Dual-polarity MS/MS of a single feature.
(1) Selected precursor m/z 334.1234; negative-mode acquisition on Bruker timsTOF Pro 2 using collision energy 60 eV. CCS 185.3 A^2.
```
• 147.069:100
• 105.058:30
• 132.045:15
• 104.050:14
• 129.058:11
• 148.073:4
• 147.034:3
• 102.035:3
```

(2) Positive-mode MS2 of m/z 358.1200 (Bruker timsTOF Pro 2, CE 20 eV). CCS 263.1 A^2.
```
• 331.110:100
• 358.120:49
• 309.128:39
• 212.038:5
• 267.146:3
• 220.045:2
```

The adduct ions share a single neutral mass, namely 335.1307 from 334.1234 as [M-H]-; 335.1308 from 358.1200 as [M+Na]+.
- Anyone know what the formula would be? C16H21N3O3S
- Which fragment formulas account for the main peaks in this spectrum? from the [M-H]- precursor, 147.069 C9H9NO-, 132.045 C8H6NO-, 129.058 C9H7N-, 104.050 C7H6N-
- Molecular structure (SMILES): c1c(S(=O)(=O)N(C)C(C)(C#N)C2CC2)ccc(C)c1NC(C)=O
